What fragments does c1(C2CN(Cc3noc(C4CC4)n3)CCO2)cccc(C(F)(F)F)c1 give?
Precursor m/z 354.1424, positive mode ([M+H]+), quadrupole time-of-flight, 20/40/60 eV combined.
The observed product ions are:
- high (>30%): 244.096 [C12H13F3NO+]
- mid (5-30%): 214.085 [C11H11F3N+], 159.043 [C8H6F3+], 354.143 [C17H19F3N3O2+], 133.046, 166.048
- low (<5%): 153.052, 286.117 [C13H15F3N3O+]
Collision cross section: 186.3
